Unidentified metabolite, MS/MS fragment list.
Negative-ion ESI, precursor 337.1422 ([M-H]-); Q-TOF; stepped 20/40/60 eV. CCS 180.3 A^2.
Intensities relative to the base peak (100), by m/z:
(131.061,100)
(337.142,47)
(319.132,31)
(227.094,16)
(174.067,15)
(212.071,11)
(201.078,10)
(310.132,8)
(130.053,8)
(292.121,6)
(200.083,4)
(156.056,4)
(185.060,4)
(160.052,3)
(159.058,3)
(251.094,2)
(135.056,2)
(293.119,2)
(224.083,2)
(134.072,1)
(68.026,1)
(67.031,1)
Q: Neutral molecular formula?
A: C17H18N6O2
Q: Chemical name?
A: N-[(1S,2R,3R)-3-hydroxy-2-(1H-pyrazol-1-yl)cyclobutyl]-5-methyl-2-(4H-1,2,4-triazol-4-yl)benzamide
Q: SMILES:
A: Cc1ccc(-n2cnnc2)c(C(=O)NC2CC(O)C2n2cccn2)c1
